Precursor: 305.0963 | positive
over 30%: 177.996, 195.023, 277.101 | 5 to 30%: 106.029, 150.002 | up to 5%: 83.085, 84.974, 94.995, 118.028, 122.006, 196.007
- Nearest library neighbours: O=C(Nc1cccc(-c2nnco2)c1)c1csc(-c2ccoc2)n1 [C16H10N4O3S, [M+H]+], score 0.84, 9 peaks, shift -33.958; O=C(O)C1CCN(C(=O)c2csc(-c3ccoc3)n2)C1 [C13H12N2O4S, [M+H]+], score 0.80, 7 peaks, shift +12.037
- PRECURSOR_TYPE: [M+H-NH3]+
- What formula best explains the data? C15H19N3O3S
- Product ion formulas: 277.101 C14H17N2O2S+, 195.023 C8H7N2O2S+, 177.996 C8H4NO2S+, 150.002 C7H4NOS+, 122.006 C6H4NS+
- Note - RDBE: 8
- What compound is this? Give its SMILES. C(N)(=O)C(CC)(NC(=O)c1csc(-c2ccoc2)n1)C(C)C
- Instrument: Bruker timsTOF Pro 2
- Collision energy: stepped 20/40/60 eV
- CCS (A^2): 173.6
